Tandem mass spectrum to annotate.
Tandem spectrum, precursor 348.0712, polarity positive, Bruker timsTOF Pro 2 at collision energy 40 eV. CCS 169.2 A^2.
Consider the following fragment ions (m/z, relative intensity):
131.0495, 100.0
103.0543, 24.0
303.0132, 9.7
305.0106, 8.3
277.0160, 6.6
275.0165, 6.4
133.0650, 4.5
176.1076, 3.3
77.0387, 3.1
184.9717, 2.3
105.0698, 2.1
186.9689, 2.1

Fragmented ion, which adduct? [M+H]+. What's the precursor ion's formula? C16H19BrN3O+. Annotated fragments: 303.0132 C14H12BrN2O+, 131.0495 C9H7O+, 103.0543 C8H7+. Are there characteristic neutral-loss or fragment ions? 77.0387 = phenyl. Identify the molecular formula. C16H18BrN3O. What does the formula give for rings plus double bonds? 9. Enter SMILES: CN(C)C(=O)c1cccc(CCNc2ccc(Br)cn2)c1.
